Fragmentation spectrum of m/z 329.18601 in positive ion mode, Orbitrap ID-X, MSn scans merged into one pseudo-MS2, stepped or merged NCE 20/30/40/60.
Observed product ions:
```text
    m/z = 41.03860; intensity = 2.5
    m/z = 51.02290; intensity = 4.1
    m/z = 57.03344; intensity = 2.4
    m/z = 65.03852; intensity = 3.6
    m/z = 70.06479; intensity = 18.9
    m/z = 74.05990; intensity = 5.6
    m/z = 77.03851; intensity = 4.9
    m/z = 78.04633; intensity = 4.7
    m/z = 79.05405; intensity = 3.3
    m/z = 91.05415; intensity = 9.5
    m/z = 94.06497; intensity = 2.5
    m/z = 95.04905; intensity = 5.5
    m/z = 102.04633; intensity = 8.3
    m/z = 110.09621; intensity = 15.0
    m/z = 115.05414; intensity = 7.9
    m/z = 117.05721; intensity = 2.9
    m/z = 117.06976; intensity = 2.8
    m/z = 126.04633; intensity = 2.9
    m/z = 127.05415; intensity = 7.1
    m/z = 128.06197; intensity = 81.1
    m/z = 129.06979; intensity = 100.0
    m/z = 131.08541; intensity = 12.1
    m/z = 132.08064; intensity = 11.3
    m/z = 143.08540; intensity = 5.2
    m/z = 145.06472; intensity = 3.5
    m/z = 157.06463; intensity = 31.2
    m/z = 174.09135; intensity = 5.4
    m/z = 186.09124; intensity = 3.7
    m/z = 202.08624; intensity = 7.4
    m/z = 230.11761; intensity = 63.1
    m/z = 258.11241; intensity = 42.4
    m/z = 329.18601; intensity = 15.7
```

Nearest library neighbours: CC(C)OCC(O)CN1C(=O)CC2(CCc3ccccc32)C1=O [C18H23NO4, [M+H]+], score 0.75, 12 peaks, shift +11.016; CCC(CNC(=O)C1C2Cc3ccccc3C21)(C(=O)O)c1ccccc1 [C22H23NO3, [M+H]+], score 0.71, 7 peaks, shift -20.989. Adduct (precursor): [M+H]+. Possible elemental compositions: C19H24N2O3 (+0.1 ppm), C12H24N8OS (-2.0 ppm), C11H28N4O5S (+2.1 ppm), C14H27F3N2OS (-2.7 ppm), C14H25ClN6O (+2.7 ppm); 19 CHNOPSFCl formulas within 5 ppm. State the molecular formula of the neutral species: C19H24N2O3. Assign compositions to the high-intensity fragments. 258.11241 C15H16NO3+, 230.11761 C14H16NO2+, 157.06463 C11H9O+, 129.06979 C10H9+, 128.06197 C10H8+. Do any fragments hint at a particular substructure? 91.05415 = benzyl/tropylium; 70.06479 = pyrrolinium (proline/pyrrolidine immonium). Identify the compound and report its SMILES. CN(CC(O)CN1C(=O)CC2(CCc3ccccc32)C1=O)C1CC1.
